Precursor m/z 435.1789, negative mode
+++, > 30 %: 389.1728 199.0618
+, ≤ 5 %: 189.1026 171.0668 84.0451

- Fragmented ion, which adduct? [M+HCOO]-
- Formula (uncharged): C21H22N6O2
- RDB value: 14
- Which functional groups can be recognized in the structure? lactam, urea, benzene ring, pyridine, imidazole
- What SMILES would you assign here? c1cc(CNC(=O)Nc2ccc(CN3CCCC3=O)cc2)cnc1-n1ccnc1
- Instrument: Orbitrap ID-X
- CE: NCE 15%
